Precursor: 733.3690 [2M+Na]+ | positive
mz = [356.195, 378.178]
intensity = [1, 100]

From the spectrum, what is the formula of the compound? C20H25N3O3. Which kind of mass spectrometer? Bruker timsTOF Pro 2. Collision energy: 40 eV. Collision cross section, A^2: 250.2.
